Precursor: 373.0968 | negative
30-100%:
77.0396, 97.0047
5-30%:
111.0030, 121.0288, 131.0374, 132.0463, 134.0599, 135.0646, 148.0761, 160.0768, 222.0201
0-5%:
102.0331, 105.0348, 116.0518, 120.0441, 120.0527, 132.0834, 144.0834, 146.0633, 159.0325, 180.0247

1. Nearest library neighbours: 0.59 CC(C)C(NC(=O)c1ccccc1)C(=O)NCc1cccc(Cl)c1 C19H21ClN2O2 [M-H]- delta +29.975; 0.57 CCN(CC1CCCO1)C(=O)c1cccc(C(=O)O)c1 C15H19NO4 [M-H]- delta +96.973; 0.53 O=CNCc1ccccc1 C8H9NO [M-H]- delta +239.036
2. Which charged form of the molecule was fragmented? [M-H]-
3. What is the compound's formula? C19H19ClN2O4
4. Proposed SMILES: CCN(CC(=O)NCc1ccc(Cl)cc1)C(=O)c1ccc(C(=O)O)cc1
5. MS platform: Bruker timsTOF Pro 2
6. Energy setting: 60 eV
7. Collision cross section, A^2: 191.2
